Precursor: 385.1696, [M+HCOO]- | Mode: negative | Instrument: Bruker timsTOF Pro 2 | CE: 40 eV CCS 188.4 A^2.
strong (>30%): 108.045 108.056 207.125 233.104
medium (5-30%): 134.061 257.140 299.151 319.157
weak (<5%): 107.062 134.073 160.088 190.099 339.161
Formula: C16H22F2N4O2
Smiles: C1(F)(F)CC(CC(=O)NC2CCOCC2Nc2ccnc(C)n2)C1
